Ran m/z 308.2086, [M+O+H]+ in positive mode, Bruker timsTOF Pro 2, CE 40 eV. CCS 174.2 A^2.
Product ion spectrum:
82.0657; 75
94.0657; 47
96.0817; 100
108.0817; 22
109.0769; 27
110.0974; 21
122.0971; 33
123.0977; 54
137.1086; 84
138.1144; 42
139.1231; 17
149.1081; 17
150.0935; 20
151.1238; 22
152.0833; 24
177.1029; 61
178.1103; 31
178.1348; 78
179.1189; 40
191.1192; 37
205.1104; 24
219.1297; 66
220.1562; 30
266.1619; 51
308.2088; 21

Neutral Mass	291.2059
Precursor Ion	C15H26N5O2+
Fragments	137.1086 C8H13N2+; 96.0817 C6H10N+; 82.0657 C5H8N+
Formula	C15H25N5O
Rdbe	6
Groups	amide, tertiary amine, piperidine, pyrrolidine
Smiles	Cc1c(C(=O)N2CCCC3CN(C)CC32)nnn1C(C)C
